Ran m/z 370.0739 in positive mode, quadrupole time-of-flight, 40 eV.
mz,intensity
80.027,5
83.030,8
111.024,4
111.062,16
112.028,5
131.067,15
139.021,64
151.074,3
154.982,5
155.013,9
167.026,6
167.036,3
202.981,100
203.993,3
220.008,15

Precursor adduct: [M+H]+
Suggest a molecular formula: C14H15F4NO4S
Tentative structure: O=C(O)c1ccc(S(=O)(=O)NC2CCCCC2C(F)(F)F)c(F)c1
